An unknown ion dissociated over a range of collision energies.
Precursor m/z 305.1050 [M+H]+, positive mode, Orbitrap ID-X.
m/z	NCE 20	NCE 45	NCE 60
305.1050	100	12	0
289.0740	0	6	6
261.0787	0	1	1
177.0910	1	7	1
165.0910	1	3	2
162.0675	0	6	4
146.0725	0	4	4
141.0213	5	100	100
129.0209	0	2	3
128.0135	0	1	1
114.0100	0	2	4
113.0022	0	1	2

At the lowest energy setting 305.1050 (C16H18ClN2O2+) is the base peak; at the highest, 141.0213 (C6H6ClN2+) is.
1. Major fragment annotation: 141.0213 C6H6ClN2+
2. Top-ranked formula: C16H17ClN2O2
3. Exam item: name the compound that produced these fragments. 2-(3-chloropyridin-4-yl)-6,7-dimethoxy-1,2,3,4-tetrahydroisoquinoline
4. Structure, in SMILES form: c1(OC)cc2c(cc1OC)CN(c1ccncc1Cl)CC2
